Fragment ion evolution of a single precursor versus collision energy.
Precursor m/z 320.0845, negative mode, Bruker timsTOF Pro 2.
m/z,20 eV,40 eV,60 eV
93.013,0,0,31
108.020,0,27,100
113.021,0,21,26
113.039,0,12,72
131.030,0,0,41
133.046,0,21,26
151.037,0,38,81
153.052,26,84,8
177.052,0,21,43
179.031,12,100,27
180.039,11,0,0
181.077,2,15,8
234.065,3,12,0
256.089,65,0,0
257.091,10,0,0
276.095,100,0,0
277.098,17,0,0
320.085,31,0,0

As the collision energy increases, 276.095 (C14H12F2N3O-) gives way to 108.020 (C4H2N3O-) as the dominant ion.
1. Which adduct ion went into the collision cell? [M-H]-
2. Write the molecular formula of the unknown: C15H13F2N3O3
3. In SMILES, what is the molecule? O=C(O)Cn1cc(NC(=O)C2CC2c2ccc(F)c(F)c2)cn1
